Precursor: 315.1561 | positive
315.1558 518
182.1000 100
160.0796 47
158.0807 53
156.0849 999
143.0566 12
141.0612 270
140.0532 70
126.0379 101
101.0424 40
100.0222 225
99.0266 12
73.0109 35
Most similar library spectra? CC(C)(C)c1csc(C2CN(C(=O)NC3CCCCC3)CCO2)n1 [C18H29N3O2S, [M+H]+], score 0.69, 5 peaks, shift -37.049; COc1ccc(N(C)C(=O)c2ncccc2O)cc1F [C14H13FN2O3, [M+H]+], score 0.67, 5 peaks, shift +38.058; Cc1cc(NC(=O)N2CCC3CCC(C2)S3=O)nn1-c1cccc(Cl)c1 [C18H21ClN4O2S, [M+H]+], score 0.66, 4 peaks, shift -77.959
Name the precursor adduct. [M+H]+
Possible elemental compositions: C15H26N2OS2 (+0.5 ppm), C10H18F4N6O (+3.2 ppm), C14H22F4O3 (-5.4 ppm), C17H24F2OS (-8.8 ppm), C19H22O4 (-9.5 ppm); 37 CHNOPSFCl formulas within 10 ppm
Formula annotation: C15H26N2OS2
Which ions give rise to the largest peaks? 182.1000 C10H16NS+; 156.0849 C8H14NS+; 141.0612 C7H11NS+; 126.0379 C6H8NS+; 100.0222 C4H6NS+
Sum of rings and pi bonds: 4
Which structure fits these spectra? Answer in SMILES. Cc1nc(C(C)(C)C)sc1C(C)NCC1(O)CCSC1
What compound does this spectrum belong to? 3-({[1-(2-tert-butyl-4-methyl-1,3-thiazol-5-yl)ethyl]amino}methyl)thiolan-3-ol
Instrument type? Bruker timsTOF Pro 2
Which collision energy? stepped 20/40/60 eV
Collision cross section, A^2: 179.5
